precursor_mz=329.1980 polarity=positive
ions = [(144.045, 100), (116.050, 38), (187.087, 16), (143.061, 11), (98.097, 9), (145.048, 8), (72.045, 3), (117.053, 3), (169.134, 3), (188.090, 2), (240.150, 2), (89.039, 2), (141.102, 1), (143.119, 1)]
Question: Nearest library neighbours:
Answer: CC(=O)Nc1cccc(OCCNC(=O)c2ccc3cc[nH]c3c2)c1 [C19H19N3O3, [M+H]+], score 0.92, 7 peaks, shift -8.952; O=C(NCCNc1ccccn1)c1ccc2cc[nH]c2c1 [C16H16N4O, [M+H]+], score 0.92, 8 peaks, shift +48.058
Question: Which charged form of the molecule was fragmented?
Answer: [M+H]+
Question: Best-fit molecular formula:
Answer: C18H24N4O2
Question: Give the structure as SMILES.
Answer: c12cccc(C(=O)N3CCN(C(=O)N(C)C)CC3(C)C)c1[nH]cc2
Question: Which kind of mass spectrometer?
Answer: Bruker timsTOF Pro 2
Question: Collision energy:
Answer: 40 eV
Question: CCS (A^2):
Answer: 174.3
